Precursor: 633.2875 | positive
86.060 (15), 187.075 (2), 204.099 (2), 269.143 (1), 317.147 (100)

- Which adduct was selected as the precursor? [2M+H]+
- Based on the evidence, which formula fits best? C15H19F3N2O2
- Count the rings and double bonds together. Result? 6
- Common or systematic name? 4-hydroxy-N-{1-[4-(trifluoromethyl)phenyl]propan-2-yl}pyrrolidine-2-carboxamide
- Proposed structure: CC(Cc1ccc(C(F)(F)F)cc1)NC(=O)C1CC(O)CN1
- MS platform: Bruker timsTOF Pro 2
- Collision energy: 20/40/60 eV combined
- CCS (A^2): 223.4
